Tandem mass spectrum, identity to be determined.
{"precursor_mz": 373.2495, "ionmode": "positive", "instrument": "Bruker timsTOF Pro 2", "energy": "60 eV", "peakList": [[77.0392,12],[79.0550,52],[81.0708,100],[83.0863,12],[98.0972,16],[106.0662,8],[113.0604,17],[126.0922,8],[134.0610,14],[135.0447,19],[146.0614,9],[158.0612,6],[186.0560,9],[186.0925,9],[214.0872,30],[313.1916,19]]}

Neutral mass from [M+H]+: 373.2495 - 1.0073 = 372.2422 Da.
We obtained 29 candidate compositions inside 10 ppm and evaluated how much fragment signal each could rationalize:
C15H32N8OS +0.7 ppm, 82%
C22H32N2O3 +2.5 ppm, 100%
C17H33ClN6O +4.8 ppm, 84%
C16H33N6O2P +5.3 ppm, 81%
C18H28N8O +9.7 ppm, 95%
Fragment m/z 113.0604 (C6H9O2+) is derivable from C22H32N2O3 only; C18H28N8O lacks the atoms for it.
Consensus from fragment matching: C22H32N2O3 (+2.5 ppm error, RDBE 8).
My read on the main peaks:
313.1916 C19H25N2O2+, loss of C3H8O
214.0872 C13H12NO2+, loss of C9H21NO
134.0610 C8H8NO+, loss of C14H25NO2
113.0604 C6H9O2+, loss of C16H24N2O
98.0972 C6H12N+, loss of C16H21NO3
83.0863 C6H11+, loss of C16H22N2O3
81.0708 C6H9+, loss of C16H24N2O3
79.0550 C6H7+, loss of C16H26N2O3
77.0392 C6H5+, loss of C16H28N2O3; phenyl
Substructure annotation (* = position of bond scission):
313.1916 *C1(C(=O)Nc2ccc(C(=O)N3CCCCC3C)cc2C)CCC1
214.0872 *C(=O)c1ccc(NC(=O)C2(*)CCC2)c(C)c1
98.0972 *N1CCCCC1C
81.0708 *CCC1(*)CCC1
Identified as COCCC1(C(=O)Nc2ccc(C(=O)N3CCCCC3C)cc2C)CCC1 (molecular formula C22H32N2O3).
